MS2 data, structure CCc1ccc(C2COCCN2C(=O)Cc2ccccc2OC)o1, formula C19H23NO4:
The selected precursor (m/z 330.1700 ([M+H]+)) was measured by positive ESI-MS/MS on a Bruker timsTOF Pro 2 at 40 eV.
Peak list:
"86.0608","25";"91.0549","22"
"93.0706","6";"121.0652","100"
"177.0790","7";"192.1026","61"
